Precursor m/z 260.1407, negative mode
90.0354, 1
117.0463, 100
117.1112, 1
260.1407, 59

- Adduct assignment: [M-H]-
- Formula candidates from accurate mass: C14H19N3O2 (+1.0 ppm), C7H19N9S (-1.7 ppm), C9H20ClN7 (+4.2 ppm), C12H24NO3P (-5.4 ppm); 8 CHNOPSFCl formulas within 10 ppm
- Formula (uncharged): C14H19N3O2
- Compound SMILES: CC(C)CC(CO)NC(=O)c1nc2ccccc2[nH]1
- Instrument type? Bruker timsTOF Pro 2
- Energy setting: 20/40/60 eV combined
- CCS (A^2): 167.1
